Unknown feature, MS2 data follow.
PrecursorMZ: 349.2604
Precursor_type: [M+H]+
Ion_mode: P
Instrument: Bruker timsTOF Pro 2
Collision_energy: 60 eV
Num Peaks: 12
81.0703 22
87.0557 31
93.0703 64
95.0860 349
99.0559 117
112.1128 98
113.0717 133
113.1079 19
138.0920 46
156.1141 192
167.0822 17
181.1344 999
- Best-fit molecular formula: C19H32N4O2
- Structure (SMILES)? O=C(NCCN1CCN(C(=O)C2CCC2)CC1)N1CC2CCCC2C1
